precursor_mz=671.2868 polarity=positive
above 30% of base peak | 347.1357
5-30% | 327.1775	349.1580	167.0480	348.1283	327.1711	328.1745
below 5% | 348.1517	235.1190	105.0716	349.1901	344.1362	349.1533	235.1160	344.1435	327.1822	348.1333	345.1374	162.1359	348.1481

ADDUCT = [2M+Na]+
NEUTRAL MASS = 324.1474
FORMULA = C19H20N2O3
GROUPS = amide, benzene ring, pyridine
SMILES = Cc1cccc2c1CCN2C(=O)c1ccnc(OC2CCOC2)c1
INSTRUMENT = Bruker timsTOF Pro 2
COLLISION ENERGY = 20 eV
